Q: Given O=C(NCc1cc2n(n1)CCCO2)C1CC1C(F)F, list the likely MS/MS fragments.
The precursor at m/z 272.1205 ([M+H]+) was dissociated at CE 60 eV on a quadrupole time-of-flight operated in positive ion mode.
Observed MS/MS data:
strong (>30%): 137.0714 [C7H9N2O+]
medium (5-30%): 67.0185 71.0611 80.0137 97.0401 [C4H5N2O+]
weak (<5%): 91.0361 [C4H5F2+] 109.0402 [C5H5N2O+]
CCS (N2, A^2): 161.8
